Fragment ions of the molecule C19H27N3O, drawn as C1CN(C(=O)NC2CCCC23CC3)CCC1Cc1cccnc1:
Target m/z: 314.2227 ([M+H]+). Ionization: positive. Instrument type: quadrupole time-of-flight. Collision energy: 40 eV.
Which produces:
92.0505[0.25] [C6H6N+]
95.0865[0.21] [C7H11+]
106.0662[0.06] [C7H8N+]
118.0659[0.09] [C8H8N+]
132.0813[0.08] [C9H10N+]
146.0972[0.08] [C10H12N+]
160.1130[0.15] [C11H14N+]
203.1187[1.00] [C12H15N2O+]
